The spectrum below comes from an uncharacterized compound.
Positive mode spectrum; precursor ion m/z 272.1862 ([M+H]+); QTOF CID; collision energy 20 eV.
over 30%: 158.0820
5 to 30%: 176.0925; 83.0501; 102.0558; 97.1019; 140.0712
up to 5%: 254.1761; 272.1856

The [M+H]+ assignment implies a neutral mass of 272.1862 - 1.0073 = 271.1789 Da.
Within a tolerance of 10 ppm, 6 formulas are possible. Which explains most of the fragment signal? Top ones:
C14H25NO4 +2.1 ppm, 80%
C15H21N5 -2.8 ppm, 5%
C12H22FN5O -7.1 ppm, 5%
C14H26ClN3 -9.6 ppm, 5%
The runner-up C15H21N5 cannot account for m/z 140.0712, which C14H25NO4 explains as C7H10NO2+.
Looks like C14H25NO4 is the answer: fragments fit, +2.1 ppm, RDBE 3.
What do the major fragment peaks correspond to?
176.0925 C7H14NO4+, loss of C7H12
158.0820 C7H12NO3+, loss of C7H14O
140.0712 C7H10NO2+, loss of C7H16O2
102.0558 C4H8NO2+, loss of C10H18O2
97.1019 C7H13+, loss of C7H13NO4
83.0501 C5H7O+, loss of C9H19NO3
Bond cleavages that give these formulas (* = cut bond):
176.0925 *OCC(=O)NC(C)C(C)C(=O)O
158.0820 *CC(=O)NC(C)C(C)C(=O)O
140.0712 *CC(=O)NC(C)C(C)C(*)=O
97.1019 *C1CCC(C)CC1
Answer: C14H25NO4, CC1CCC(OCC(=O)NC(C)C(C)C(=O)O)CC1
